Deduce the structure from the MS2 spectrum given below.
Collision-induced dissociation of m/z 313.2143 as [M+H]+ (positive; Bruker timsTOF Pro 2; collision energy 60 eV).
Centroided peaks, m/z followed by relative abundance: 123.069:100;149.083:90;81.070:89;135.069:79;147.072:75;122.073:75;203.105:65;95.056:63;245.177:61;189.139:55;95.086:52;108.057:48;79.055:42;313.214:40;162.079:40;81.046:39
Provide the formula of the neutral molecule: C17H24N6. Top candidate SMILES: Cc1cc(N)n(-c2cc(N3CCC4(CCCC4)CC3)ncn2)n1.
